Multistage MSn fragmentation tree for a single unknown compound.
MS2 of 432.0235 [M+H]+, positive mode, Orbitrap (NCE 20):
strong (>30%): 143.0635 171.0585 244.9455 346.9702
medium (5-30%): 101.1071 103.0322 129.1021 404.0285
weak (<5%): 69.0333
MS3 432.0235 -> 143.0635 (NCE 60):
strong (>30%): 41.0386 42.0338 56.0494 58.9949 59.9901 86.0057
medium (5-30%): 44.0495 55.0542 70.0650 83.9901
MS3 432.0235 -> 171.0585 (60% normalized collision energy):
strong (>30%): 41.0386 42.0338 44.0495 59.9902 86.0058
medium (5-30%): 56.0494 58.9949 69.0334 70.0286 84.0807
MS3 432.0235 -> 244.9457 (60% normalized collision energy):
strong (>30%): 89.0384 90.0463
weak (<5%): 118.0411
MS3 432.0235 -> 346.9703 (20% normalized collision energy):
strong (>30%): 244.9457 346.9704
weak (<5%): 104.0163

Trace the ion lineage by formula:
C15H19IN3O2S+ -(C9H8INO2)-> C6H11N2S+
C15H19IN3O2S+ -(C8H8INO)-> C7H11N2OS+
C15H19IN3O2S+ -(C7H13N3OS)-> C8H6IO+
C15H19IN3O2S+ -(C4H7NO)-> C11H12IN2OS+
- Assigned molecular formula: C15H18IN3O2S
- Suggested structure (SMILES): CCC1C(=O)NCCN1C(=S)NC(=O)c1ccc(C)c(I)c1
